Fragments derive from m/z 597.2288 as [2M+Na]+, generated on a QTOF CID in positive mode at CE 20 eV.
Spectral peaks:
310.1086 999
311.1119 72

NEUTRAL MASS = 287.1191
FORMULA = C13H21NO4S
FRAGMENTS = 310.1086 C13H21NNaO4S+
